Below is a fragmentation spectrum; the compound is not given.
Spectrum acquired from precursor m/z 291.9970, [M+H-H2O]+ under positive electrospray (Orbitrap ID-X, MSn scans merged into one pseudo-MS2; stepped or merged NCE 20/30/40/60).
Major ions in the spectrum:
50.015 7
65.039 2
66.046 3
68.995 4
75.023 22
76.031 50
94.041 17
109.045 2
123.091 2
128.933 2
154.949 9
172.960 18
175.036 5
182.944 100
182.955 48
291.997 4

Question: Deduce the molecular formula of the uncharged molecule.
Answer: C13H12BrNO3
Question: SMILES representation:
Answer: O=C(NCC(O)c1ccoc1)c1ccccc1Br
